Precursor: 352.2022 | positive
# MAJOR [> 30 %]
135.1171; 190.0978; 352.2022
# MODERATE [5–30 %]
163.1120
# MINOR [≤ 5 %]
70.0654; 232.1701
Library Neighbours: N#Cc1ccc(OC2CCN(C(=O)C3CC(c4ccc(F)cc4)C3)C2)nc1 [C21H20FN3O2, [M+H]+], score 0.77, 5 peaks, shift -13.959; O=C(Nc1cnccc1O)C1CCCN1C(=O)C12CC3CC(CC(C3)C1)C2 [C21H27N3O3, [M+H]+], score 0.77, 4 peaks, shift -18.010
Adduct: [M+H]+
Neutral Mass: 351.1947
Candidate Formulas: C21H25N3O2 (+0.7 ppm), C15H31Cl2N5 (-2.1 ppm), C15H27F2N3O4 (-5.8 ppm); 31 CHNOPSFCl formulas within 10 ppm
Formula: C21H25N3O2
Precursor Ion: C21H26N3O2+
Fragments: 232.1701 C15H22NO+; 190.0978 C10H12N3O+; 163.1120 C11H15O+; 135.1171 C10H15+
Rdbe: 11
Smiles: N#Cc1ccc(OC2CCN(C(=O)C3C4CC5CC(C4)CC3C5)C2)nc1
Instrument: Bruker timsTOF Pro 2
Collision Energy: 20 eV
Ccs: 192.3
